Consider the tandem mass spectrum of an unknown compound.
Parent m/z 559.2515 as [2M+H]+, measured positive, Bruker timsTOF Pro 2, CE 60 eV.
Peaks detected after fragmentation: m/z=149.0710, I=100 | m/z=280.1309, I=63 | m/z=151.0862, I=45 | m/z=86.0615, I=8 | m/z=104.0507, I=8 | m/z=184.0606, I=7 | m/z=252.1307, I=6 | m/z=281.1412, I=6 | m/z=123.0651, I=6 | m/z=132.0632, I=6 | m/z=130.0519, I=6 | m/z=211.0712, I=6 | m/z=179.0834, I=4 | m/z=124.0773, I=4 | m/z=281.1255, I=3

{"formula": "C13H17N3O4", "groups": "carboxylic acid, amide, morpholine, pyrimidine", "smiles": "CC(C)c1ncncc1C(=O)N1CCOC(C(=O)O)C1"}
